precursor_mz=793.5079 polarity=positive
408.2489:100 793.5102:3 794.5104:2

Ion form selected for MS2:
[2M+Na]+
Proposed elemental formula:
C20H31N7O
Which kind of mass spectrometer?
Bruker timsTOF Pro 2
CE:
20/40/60 eV combined
Collision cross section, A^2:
279.5
